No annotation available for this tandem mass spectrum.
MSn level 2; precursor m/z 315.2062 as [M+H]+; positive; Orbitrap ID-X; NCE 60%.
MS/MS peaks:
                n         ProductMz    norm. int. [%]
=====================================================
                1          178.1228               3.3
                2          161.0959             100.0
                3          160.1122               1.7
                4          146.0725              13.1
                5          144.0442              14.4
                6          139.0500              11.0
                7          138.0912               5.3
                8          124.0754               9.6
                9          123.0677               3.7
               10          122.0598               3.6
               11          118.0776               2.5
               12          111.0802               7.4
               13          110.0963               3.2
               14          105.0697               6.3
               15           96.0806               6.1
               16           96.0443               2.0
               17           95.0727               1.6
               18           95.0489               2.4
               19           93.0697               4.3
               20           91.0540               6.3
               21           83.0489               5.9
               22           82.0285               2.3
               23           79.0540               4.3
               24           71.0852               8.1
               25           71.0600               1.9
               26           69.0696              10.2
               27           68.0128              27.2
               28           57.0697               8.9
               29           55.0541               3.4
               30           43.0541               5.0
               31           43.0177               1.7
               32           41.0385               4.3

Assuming [M+H]+, subtracting the adduct gives 315.2062 - 1.0073 = 314.1989 Da for the neutral.
Filtering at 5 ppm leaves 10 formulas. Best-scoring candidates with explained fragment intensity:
C9H24F2N8O2 -0.3 ppm, 52%
C14H27ClN6 +1.1 ppm, 27%
C19H26N2O2 -1.6 ppm, 100%
C10H28FN6O2P -2.0 ppm, 54%
C12H23FN8O +3.3 ppm, 91%
Alternative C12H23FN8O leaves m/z 139.0500 unexplained; C19H26N2O2 annotates it as C6H7N2O2+.
best_formula=C19H26N2O2 ppm_error=-1.6 rdbe=8
Given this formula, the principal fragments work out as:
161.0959 C11H13O+, loss of C8H14N2O
146.0725 C10H10O+, loss of C9H17N2O
144.0442 C9H6NO+, loss of C10H21NO
139.0500 C6H7N2O2+, loss of C13H20
68.0128 C3H2NO+, loss of C16H25NO
Fragment-to-structure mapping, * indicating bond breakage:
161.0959 *C(=O)c1ccc(C(C)(C)C)cc1
Result: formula C19H26N2O2, SMILES CC1(C)CC(=O)C=C(NNC(=O)c2ccc(C(C)(C)C)cc2)C1
